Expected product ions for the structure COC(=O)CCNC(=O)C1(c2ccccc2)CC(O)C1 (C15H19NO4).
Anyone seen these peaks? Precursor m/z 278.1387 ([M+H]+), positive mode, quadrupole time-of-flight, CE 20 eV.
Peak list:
mass/charge:
119.0860 104.0712 147.0811 278.1394 246.1126 91.0548 157.0655 129.0705 130.0504 88.0401 260.1286 72.0453 131.0858 232.1343 204.1030
I(rel):
100 96 39 28 26 17 13 13 13 11 7 6 5 2 2
